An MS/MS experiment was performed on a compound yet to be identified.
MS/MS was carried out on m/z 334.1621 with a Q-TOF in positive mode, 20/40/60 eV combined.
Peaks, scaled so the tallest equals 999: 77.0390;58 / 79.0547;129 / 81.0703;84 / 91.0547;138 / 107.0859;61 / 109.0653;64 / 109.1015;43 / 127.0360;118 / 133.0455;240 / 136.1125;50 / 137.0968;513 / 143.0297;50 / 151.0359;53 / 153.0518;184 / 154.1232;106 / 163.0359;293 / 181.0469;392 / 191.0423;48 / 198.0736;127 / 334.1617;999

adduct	[M+H]+
formula	C19H21F2NO2
rdbe	9
groups	amide, benzene ring, aryl fluoride
smiles	O=C(NC1C2CCOC2C12CCC2)C1CC1c1cccc(F)c1F
